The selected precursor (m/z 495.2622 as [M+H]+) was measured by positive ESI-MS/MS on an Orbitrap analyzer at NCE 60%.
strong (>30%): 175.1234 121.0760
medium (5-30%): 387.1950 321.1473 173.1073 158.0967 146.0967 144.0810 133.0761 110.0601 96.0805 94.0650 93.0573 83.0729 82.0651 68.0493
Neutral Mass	494.2543
Precursor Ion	C28H31N8O+
Fragments	387.1950 C22H23N6O+, 321.1473 C17H17N6O+, 175.1234 C11H15N2+, 146.0967 C10H12N+, 144.0810 C10H10N+, 121.0760 C7H9N2+, 93.0573 C6H7N+, 83.0729 C5H9N+
Formula	C28H30N8O
Rdbe	18
Class	Indoles and derivatives / Indoles
Groups	tertiary amine, aniline nitrogen, benzene ring, pyridine, indole, piperidine, morpholine
Smiles	c1cncc(CN2CCC(n3ncc4c(N5CCOCC5)nc(-c5ccc6[nH]ccc6c5)nc43)CC2)c1
